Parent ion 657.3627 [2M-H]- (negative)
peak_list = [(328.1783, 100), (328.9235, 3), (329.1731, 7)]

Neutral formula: C17H23N5O2
Anyone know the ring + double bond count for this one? 9
MS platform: Bruker timsTOF Pro 2
Energy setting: 20 eV
Collision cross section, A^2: 286.2
